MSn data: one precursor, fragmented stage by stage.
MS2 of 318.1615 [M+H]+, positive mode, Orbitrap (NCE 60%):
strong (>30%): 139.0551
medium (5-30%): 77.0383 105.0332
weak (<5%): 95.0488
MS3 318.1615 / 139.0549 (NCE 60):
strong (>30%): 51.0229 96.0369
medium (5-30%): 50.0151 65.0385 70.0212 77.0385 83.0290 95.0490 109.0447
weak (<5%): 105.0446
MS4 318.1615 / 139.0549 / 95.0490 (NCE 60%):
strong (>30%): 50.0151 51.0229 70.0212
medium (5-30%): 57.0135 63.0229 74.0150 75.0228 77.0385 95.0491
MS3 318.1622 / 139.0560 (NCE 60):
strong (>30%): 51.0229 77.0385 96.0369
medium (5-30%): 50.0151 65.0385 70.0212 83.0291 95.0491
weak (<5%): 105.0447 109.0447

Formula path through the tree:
C17H21FN3O2+, minus C9H13N3O gives C8H8FO+, minus C2HF gives C6H7O+
Formula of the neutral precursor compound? C17H20FN3O2
Best-matching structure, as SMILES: c1cc(Cn2cc3c(n2)CC(C)(C)CNC3=O)cc(F)c1OC
